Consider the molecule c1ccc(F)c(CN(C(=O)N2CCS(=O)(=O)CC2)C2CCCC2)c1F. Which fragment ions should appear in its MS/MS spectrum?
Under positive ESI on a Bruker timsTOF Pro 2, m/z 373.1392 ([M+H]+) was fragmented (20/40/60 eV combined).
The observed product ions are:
127.036 999 C7H5F2+
136.043 249 C4H10NO2S+
238.104 129 C13H14F2NO+
373.140 33 C17H23F2N2O3S+
